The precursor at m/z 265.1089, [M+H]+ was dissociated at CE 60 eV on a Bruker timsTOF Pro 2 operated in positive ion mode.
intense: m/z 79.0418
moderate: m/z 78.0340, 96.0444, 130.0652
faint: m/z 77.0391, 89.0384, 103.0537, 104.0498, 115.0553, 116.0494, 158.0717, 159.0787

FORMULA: C15H12N4O
SMILES: O=C(Nc1ccc(-c2cc[nH]n2)cc1)c1ccncc1
